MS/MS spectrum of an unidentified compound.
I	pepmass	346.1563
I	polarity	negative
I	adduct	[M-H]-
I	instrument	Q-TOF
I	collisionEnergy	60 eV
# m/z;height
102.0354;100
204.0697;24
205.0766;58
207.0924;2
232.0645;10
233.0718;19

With [M-H]- as the ion type, we get M = 346.1563 + 1.0073 = 347.1636.
52 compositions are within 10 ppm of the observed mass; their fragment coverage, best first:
C21H21N3O2 +0.6 ppm, 100%
C13H25N5O4S +2.5 ppm, 100%
C19H26NO3P -4.2 ppm, 100%
Tie-break: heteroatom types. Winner C21H21N3O2 (+0.6 ppm, RDBE 13); runner-up C13H25N5O4S needs more element kinds.
What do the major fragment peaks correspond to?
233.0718 C15H9N2O-, loss of C6H11NO
232.0645 C15H8N2O-, loss of C6H12NO
205.0766 C14H9N2-, loss of C7H11NO2
102.0354 C7H4N-, loss of C14H16N2O2
Fragment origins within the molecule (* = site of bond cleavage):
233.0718 *C(=O)Nc1c(-c2ccccc2)[nH]c2ccccc12
205.0766 *Nc1c(-c2ccccc2)[nH]c2ccccc12
So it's C1C2C(CO)C2CN1C(=O)Nc1c(-c2ccccc2)[nH]c2ccccc12, which fits C21H21N3O2.
